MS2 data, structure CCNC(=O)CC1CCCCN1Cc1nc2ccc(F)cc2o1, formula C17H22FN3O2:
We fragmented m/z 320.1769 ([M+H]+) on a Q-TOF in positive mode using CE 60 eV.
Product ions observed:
strong (>30%): 96.081 150.035
medium (5-30%): 95.030 122.041
weak (<5%): 68.050 102.035 110.017 120.025
